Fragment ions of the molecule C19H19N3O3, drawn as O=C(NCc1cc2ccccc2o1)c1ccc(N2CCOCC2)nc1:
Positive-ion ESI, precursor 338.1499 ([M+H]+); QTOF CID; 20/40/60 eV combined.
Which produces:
338.1508:100[C19H20N3O3+] 131.0498:34[C9H7O+] 164.0860:14 294.1246:13[C17H16N3O2+] 176.0827:12[C9H10N3O+] 120.0686:8[C7H8N2+] 119.0608:6[C7H7N2+] 147.0562:6[C8H7N2O+] 149.0714:5[C8H9N2O+] 208.1087:4[C10H14N3O2+] 220.1087:4[C11H14N3O2+] 103.0546:3[C8H7+]
CCS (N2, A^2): 193.7
